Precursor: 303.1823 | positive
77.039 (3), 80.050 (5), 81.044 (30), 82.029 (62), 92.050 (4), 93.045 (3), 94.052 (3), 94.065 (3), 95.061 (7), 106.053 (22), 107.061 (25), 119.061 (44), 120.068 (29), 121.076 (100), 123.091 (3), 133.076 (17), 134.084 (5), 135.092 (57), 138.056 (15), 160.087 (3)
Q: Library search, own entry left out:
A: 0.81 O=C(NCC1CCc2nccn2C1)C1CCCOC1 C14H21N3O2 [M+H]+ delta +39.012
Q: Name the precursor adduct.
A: [M+H]+
Q: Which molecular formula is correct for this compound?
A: C16H22N4O2
Q: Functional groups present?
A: amide; imidazole
Q: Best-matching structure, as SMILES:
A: CCc1onc(C)c1C(=O)N(C)CC1CCn2ccnc2C1
Q: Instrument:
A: Bruker timsTOF Pro 2
Q: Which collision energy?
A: 60 eV
Q: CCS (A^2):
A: 172.7
